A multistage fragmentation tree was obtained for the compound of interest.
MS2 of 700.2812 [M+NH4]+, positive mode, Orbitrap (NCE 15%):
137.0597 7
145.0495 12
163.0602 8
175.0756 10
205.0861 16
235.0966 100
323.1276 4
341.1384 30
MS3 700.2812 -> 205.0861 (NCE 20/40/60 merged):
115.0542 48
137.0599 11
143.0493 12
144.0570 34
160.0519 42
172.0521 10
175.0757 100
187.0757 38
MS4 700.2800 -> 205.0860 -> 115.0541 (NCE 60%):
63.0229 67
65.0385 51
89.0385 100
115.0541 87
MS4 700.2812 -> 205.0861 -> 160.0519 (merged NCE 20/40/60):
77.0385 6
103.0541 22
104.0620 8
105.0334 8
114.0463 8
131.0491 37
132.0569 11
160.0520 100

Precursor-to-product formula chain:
C32H46NO16+ -(C20H33NO13)-> C12H13O3+ -(C3H6O3)-> C9H7+
C32H46NO16+ -(C20H33NO13)-> C12H13O3+ -(C2H5O)-> C10H8O2+
Question: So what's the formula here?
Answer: C32H42O16
Question: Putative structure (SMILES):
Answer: COc1cc(C2OCC3C(c4ccc(OC5OC(CO)C(O)C(O)C5O)c(OC)c4)OCC23)ccc1OC1OC(CO)C(O)C(O)C1O
Question: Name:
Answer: Pinoresinol diglucoside
Question: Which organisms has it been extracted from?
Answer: Eucommia ulmoides, Sedum sarmentosum, Eleutherococcus senticosus
